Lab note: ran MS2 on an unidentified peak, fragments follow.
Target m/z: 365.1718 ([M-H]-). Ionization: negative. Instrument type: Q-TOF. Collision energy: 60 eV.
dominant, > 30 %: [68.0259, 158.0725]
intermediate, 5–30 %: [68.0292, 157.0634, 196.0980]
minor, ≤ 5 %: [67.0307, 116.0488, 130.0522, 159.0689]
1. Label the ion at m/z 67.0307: C3H3N2-
2. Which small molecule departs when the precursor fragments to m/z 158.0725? C10H13N3O2
3. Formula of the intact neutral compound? C19H22N6O2
4. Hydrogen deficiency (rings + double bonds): 12
5. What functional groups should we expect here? amide; alcohol; benzene ring; pyrazole
6. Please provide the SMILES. O=C(Cc1ccc(-n2cnnc2)cc1)NC1CC(Cn2cccn2)CC1O
